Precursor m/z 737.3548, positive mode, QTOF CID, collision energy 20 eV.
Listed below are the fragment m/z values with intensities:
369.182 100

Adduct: [2M+H]+
Neutral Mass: 368.1736
Formula: C21H24N2O4
Fragments: 369.182 C21H25N2O4+
